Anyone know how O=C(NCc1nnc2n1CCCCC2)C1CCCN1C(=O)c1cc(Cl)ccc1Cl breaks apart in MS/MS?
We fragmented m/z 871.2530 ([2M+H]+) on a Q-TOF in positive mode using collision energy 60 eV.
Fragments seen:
m/z (Th)	rel_int [%]	Ion
138.104	6	C7H12N3+
167.130	26	C8H15N4+
172.956	11	C7H3Cl2O+
270.006	13
436.130	100	C20H24Cl2N5O2+
Ion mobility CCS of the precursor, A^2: 279.4
